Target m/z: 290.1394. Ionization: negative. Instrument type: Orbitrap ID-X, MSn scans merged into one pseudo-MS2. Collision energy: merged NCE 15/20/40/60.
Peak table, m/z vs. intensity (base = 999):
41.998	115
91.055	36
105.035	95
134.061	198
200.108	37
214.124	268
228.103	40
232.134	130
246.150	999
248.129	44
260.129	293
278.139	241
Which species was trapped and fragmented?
[M-H]-
Which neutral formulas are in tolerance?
C14H23F2NOS (-0.6 ppm), C16H21NO4 (-1.3 ppm), C11H22ClN5O2 (+1.6 ppm), C9H21N7O2S (-3.7 ppm); 9 CHNOPSFCl formulas within 5 ppm
Elemental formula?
C16H21NO4
Determine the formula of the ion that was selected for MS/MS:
C16H20NO4-
Fragment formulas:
260.129 C15H18NO3-; 246.150 C15H20NO2-; 214.124 C14H16NO-
SMILES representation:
COC1CCCCC1NC(=O)c1cccc(CC(=O)O)c1
